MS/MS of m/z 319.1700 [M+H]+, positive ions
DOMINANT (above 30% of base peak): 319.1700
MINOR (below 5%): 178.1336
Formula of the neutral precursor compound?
C15H22N6S
What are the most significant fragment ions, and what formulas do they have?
178.1336 C10H16N3+
Resolved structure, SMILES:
Cc1nnc(N2CCN(c3ccc(C(C)(C)C)nn3)CC2)s1
Instrument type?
Orbitrap ID-X
CE:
15% (normalized)
